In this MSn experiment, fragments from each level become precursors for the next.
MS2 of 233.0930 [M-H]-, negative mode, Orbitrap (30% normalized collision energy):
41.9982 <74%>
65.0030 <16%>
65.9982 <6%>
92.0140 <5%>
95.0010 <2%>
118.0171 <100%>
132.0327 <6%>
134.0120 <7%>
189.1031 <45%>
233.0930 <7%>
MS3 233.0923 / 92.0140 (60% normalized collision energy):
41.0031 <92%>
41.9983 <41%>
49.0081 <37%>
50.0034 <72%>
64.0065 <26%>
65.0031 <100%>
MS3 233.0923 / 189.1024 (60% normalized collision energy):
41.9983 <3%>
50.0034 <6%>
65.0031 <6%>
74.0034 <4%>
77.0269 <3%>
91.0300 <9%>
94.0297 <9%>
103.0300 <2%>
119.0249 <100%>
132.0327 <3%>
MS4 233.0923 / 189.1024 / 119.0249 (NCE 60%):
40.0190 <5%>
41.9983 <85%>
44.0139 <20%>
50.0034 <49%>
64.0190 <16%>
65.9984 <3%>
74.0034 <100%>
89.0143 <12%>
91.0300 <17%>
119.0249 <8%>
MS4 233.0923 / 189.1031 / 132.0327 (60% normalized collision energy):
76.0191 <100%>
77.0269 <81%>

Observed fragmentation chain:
C12H13N2O3-, minus CO2 gives C11H13N2O-, minus C5H10 gives C6H3N2O-
C12H13N2O3-, minus CO2 gives C11H13N2O-, minus C4H9 gives C7H4N2O-
Formula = C12H14N2O3
Smiles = CC(C)(C)Cc1noc2ncc(C(=O)O)cc12
Name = 3-(2,2-dimethylpropyl)-[1,2]oxazolo[5,4-b]pyridine-5-carboxylic acid
